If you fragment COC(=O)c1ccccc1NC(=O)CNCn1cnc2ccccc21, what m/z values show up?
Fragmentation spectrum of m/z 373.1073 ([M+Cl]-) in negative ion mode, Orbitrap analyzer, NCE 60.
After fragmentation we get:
- DOMINANT: 92.0499 [C6H6N-], 131.0607 [C8H7N2-], 150.0553 [C8H8NO2-], 175.0505 [C9H7N2O2-]
- INTERMEDIATE: 44.9977 [CHO2-], 91.0421 [C6H5N-], 118.0295 [C7H4NO-], 120.0449 [C7H6NO-], 130.0529 [C8H6N2-], 132.0450 [C8H6NO-], 135.0318, 158.0716 [C9H8N3-], 234.1029
